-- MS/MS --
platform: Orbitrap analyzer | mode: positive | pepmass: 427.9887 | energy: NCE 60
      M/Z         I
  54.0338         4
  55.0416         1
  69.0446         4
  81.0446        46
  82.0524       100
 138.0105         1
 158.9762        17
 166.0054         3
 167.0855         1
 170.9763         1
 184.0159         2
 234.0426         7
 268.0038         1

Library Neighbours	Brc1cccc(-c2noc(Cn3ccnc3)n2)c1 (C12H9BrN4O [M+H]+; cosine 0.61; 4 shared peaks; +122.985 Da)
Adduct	[M+H]+
Formula	C18H13Cl4N3O
Fragments	234.0426 C11H9ClN3O+; 166.0054 C8H5ClNO+; 158.9762 C7H5Cl2+; 82.0524 C4H6N2+; 81.0446 C4H5N2+; 69.0446 C3H5N2+
Smiles	Clc1ccc(CON=C(Cn2ccnc2)c2ccc(Cl)cc2Cl)c(Cl)c1
Name	oxiconazole
